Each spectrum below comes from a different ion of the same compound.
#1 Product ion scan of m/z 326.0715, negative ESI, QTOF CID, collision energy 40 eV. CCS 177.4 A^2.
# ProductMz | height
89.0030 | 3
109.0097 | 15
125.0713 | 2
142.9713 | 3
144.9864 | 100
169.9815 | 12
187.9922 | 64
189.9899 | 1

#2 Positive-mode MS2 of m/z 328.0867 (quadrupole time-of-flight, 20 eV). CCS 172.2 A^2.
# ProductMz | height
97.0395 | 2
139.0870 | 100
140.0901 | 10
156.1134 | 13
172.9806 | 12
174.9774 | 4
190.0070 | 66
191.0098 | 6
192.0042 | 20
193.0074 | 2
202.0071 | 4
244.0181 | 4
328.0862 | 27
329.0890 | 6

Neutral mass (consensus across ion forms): 327.0788 from 326.0715 as [M-H]-, 327.0794 from 328.0867 as [M+H]+
Q: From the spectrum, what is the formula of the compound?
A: C14H15ClFN3O3
Q: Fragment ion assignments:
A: from the [M+H]+ precursor, 202.0071 C8H6ClFNO2+; 190.0070 C7H6ClFNO2+; 172.9806 C7H3ClFO2+; 156.1134 C7H14N3O+; 139.0870 C7H11N2O+
Q: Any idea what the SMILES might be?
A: CC(C)c1noc(CCNC(=O)c2cc(F)cc(Cl)c2O)n1
